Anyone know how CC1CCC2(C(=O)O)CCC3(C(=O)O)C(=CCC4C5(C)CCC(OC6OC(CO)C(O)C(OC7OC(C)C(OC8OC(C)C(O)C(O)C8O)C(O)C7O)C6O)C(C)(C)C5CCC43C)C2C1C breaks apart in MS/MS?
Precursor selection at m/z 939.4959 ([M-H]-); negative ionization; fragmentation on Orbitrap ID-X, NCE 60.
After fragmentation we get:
**s [above 30% of base peak]** 59.0137, 71.0135, 85.0292, 113.0243
